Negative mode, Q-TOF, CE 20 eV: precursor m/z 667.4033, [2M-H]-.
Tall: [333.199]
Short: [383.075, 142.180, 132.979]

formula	C19H27FN2O2
precursor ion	C38H53F2N4O4-
